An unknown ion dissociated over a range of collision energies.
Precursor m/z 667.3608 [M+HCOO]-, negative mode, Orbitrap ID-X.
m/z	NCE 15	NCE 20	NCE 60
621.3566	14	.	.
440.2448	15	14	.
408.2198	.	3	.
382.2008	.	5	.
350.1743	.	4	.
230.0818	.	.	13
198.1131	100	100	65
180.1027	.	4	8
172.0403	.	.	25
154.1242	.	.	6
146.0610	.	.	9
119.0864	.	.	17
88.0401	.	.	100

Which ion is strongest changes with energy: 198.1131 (C10H16NO3-) at the low end, 88.0401 (C3H6NO2-) at the high end.
Propose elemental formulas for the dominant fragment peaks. 621.3566 C36H49N2O7-; 440.2448 C26H34NO5-; 198.1131 C10H16NO3-; 88.0401 C3H6NO2-
Based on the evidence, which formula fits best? C36H50N2O7
What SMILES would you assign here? COC1C=CC=CC=CCC(OC(=O)C(C)NC(=O)C2CCCCC2)C(C)C(O)C(C)=CCCc2cc(O)cc(c2)NC(=O)C1
Any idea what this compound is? Trienomycin A
Which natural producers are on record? Streptomyces seoulensis
